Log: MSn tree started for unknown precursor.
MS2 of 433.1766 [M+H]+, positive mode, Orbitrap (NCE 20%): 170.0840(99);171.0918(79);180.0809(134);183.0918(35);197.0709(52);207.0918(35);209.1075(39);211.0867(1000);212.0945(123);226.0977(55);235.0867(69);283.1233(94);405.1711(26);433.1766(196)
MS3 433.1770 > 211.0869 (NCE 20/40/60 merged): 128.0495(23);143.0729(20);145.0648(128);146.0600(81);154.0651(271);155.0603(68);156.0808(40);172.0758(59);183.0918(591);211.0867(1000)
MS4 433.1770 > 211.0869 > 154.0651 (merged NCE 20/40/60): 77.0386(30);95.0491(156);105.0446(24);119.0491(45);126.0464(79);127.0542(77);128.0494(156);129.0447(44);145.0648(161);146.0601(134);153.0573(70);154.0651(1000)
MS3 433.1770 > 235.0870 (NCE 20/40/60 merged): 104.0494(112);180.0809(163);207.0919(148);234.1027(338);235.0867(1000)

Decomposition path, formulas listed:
C26H21N6O+ -(C13H10N4)-> C13H11N2O+ -(C2H3NO)-> C11H8N+
Which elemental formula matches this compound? C26H20N6O
What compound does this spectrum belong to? IWP-O1
Canonical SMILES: O=C(Cn1nnc(-c2ccncc2)c1-c1ccccc1)Nc1ccc(-c2ccccc2)cn1
